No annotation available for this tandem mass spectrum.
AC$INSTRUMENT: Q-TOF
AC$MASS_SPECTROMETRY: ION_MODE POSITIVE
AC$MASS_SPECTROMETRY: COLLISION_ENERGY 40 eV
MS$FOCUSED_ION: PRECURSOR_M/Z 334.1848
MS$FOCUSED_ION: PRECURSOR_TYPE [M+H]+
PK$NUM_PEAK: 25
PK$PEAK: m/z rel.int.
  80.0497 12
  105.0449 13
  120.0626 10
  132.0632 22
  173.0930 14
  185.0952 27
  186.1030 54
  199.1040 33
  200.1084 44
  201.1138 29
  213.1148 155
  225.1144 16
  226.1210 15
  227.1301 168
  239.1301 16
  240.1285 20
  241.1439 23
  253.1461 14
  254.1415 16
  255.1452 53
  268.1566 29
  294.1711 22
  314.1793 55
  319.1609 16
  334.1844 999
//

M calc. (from [M+H]+): 334.1848 - 1.0073 = 333.1775 Da
Searched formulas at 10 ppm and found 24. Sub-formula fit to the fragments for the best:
C16H26ClF2N3 -2.4 ppm, 83%
C17H21F2N5 +3.1 ppm, 96%
C10H24N9O2P -4.6 ppm, 87%
m/z 314.1793: C17H21FN5+ (C17H21F2N5); unassigned (C10H24N9O2P).
In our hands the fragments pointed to C17H21F2N5: +3.1 ppm, RDBE 9.
How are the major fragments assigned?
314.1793 C17H21FN5+, loss of hydrogen fluoride (FH)
227.1301 C13H15N4+, loss of C4H7F2N
213.1148 C12H13N4+, loss of C5H9F2N
186.1030 C11H12N3+, loss of C6H10F2N2
The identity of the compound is CCc1cc(N2CCN(CC(F)F)CC2)nc(-c2ccncc2)n1, formula C17H21F2N5.
